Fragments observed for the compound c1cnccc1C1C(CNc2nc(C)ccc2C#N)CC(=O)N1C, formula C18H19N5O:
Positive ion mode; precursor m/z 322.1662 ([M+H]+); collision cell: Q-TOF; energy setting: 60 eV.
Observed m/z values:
80.049: 100 = C5H6N+
105.045: 53 = C6H5N2+
117.045: 43 = C7H5N2+
117.058: 51 = C8H7N+
118.064: 36 = C8H8N+
119.062: 52 = C7H7N2+
130.066: 95 = C9H8N+
146.071: 59 = C8H8N3+
CCS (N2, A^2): 181.1
